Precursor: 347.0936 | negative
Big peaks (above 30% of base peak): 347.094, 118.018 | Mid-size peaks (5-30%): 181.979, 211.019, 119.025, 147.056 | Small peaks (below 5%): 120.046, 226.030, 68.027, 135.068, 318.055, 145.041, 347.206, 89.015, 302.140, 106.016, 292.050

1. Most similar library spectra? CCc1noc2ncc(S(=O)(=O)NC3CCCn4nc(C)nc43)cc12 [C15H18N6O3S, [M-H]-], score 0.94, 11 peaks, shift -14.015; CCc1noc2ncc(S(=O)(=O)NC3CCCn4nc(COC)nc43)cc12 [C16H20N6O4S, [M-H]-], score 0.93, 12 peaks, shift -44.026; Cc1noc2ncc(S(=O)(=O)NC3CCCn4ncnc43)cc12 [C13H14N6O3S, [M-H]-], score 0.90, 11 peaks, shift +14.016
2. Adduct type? [M-H]-
3. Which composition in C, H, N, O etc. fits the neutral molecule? C14H16N6O3S
4. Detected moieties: sulfonamide, pyridine
5. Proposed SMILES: CCc1noc2ncc(S(=O)(=O)NC3CCCn4ncnc43)cc12
6. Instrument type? Bruker timsTOF Pro 2
7. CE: stepped 20/40/60 eV
8. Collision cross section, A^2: 176.7
